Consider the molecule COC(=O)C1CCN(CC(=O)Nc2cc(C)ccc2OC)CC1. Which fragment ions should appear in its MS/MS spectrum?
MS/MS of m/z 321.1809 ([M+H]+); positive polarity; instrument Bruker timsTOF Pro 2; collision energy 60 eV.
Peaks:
67.055 7
71.049 6
81.033 38
85.065 6
94.066 6
95.050 7
96.081 29
113.060 100
124.075 6
126.092 3
127.076 7
156.103 54
CCS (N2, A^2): 182.5
